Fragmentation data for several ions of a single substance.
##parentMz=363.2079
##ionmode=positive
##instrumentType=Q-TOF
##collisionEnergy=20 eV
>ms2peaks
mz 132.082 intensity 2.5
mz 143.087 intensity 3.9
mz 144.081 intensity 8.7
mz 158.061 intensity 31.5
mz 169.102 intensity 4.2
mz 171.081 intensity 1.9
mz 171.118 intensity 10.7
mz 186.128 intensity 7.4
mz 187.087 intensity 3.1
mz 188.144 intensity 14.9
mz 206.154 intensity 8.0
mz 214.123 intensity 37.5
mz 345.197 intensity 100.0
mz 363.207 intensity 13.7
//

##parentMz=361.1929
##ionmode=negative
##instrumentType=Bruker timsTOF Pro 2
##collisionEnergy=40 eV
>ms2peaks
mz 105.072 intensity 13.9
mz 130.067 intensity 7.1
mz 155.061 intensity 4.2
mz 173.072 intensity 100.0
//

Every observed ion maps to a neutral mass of 362.2006 from 363.2079 as [M+H]+, 362.2002 from 361.1929 as [M-H]-.
1. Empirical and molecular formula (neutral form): C23H26N2O2
2. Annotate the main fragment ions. from the [M-H]- precursor, 173.072 C10H9N2O-; 155.061 C10H7N2-; 130.067 C9H8N-; 105.072 C8H9-
3. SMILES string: Cc1cccc(CC2(O)CCN(C(=O)c3cc4ccc(C)cc4[nH]3)CC2)c1
